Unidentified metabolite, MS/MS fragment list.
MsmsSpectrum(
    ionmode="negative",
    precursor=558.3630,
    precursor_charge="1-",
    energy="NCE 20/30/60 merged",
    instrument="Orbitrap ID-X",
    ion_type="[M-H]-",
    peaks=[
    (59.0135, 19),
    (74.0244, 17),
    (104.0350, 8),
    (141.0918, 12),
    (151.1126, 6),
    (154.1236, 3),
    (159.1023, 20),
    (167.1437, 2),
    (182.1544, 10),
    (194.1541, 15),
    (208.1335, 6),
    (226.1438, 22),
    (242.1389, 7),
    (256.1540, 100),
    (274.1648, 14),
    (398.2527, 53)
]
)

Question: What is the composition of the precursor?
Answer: C29H52NO9-
Question: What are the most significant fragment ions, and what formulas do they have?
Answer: 398.2527 C21H36NO6-; 256.1540 C13H22NO4-; 226.1438 C12H20NO3-; 159.1023 C8H15O3-; 59.0135 C2H3O2-
Question: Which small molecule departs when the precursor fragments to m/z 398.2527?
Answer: C8H16O3
Question: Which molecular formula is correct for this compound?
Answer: C29H53NO9
Question: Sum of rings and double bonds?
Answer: 4
Question: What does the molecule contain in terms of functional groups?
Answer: carboxylic acid, ester, amide, alcohol
Question: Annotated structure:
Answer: C(CC(C)C)C(CC(=O)OC(CCCCC(C)C)CC(=O)NC(CO)C(=O)O)OC(=O)CC(O)CCC(C)C
